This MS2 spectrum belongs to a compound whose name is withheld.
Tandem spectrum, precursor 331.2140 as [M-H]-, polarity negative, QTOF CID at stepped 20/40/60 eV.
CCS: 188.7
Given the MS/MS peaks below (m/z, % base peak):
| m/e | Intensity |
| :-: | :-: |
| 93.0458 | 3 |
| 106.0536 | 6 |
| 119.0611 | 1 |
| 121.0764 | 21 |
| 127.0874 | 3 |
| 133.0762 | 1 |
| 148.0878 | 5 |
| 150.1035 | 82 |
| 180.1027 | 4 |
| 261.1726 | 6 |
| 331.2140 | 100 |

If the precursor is [M-H]-, then M = 331.2140 + 1.0073 = 332.2213 Da.
Mass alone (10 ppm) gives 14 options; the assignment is C18H28N4O2, error +0.2 ppm, RDBE 7.
With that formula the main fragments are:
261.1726 C14H21N4O-, loss of C4H6O
150.1035 C8H12N3-, loss of C10H15NO2
148.0878 C8H10N3-, loss of C10H17NO2
121.0764 C7H9N2-, loss of C11H18N2O2
106.0536 C6H6N2-, loss of C12H21N2O2
Proposed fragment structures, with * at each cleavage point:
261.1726 *N1CCCCC1C(=O)N1CCC(c2c[nH]cn2)CC1
150.1035 *N1CCC(c2c[nH]cn2)CC1
148.0878 *N1CCC(c2c[nH]cn2)CC1
Identified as CCCC(=O)N1CCCCC1C(=O)N1CCC(c2c[nH]cn2)CC1 (molecular formula C18H28N4O2).
